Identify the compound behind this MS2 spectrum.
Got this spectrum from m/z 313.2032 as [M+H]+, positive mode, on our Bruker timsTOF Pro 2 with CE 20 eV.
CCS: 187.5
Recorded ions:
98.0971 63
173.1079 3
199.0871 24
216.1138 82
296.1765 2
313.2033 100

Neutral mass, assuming [M+H]+: 313.2032 - 1.0073 = 312.1959 Da.
How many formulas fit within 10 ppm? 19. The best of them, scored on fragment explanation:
C10H26ClFN8 +2.0 ppm, 62%
C18H24N4O +2.9 ppm, 64%
C8H22F2N10O +4.2 ppm, 64%
C11H21FN10 +7.9 ppm, 2%
Tie-break: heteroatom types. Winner C18H24N4O (+2.9 ppm, RDBE 9); runner-up C8H22F2N10O needs more element kinds.
Identify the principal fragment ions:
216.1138 C12H14N3O+, loss of C6H11N
199.0871 C12H11N2O+, loss of C6H14N2
98.0971 C6H12N+, loss of C12H13N3O
So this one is 4-methyl-3-(1-methyl-1H-pyrazol-4-yl)-N-(4-methylpiperidin-4-yl)benzamide, C18H24N4O, with SMILES Cc1ccc(C(=O)NC2(C)CCNCC2)cc1-c1cnn(C)c1.
